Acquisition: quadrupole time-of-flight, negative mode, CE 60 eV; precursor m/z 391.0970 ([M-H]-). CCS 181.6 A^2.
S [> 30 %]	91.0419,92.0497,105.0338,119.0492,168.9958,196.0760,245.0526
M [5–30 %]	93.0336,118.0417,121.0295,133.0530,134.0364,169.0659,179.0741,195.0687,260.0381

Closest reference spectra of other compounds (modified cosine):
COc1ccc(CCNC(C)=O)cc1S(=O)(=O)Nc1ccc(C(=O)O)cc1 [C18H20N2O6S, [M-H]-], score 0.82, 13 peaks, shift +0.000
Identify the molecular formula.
C18H20N2O6S
Main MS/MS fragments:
168.9958 C7H5O3S-, 121.0295 C7H5O2-, 119.0492 C8H7O-, 105.0338 C7H5O-, 92.0497 C6H6N-
Inferred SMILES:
COc1ccc(CCNC(C)=O)cc1S(=O)(=O)Nc1cccc(C(=O)O)c1
